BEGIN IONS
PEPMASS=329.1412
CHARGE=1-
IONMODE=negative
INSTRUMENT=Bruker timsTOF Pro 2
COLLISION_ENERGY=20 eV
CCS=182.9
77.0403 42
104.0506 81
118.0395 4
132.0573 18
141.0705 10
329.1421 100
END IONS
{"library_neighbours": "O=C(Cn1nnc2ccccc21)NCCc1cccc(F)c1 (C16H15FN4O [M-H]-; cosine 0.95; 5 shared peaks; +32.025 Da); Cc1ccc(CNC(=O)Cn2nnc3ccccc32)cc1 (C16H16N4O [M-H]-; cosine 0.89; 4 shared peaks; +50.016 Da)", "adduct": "[M-H]-", "neutral_mass": "330.1481", "candidate_formulas": "C9H23FN6O4S (-0.2 ppm), C20H18N4O (+1.3 ppm), C15H24FN2O3P (-7.2 ppm), C11H21F3N4O4 (-9.1 ppm); 51 CHNOPSFCl formulas within 10 ppm", "formula": "C20H18N4O", "fragments": "141.0705 C11H9-; 132.0573 C7H6N3-; 118.0395 C6H4N3-", "smiles": "O=C(Cn1nnc2ccccc21)NCCc1cccc2ccccc12"}
